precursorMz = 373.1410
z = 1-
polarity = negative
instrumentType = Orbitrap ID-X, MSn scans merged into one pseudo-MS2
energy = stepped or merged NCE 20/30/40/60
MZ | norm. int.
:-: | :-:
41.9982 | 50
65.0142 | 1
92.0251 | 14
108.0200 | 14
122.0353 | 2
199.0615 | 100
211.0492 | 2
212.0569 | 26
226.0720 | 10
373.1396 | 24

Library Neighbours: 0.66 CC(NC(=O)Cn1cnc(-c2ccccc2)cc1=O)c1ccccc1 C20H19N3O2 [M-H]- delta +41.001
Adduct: [M-H]-
Candidate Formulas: C20H18N6O2 (-2.3 ppm), C22H21F3O2 (-2.9 ppm), C13H23FN8S2 (+3.1 ppm); 53 CHNOPSFCl formulas within 5 ppm
Formula: C20H18N6O2
Fragments: 226.0720 C11H8N5O-; 212.0569 C10H6N5O-; 92.0251 C4H2N3-; 41.9982 CNO-
Class: Anilides
Smiles: Cc1ccc(C)c(NC(=O)Cn2cnc(-c3noc(-c4ccncc4)n3)c2)c1
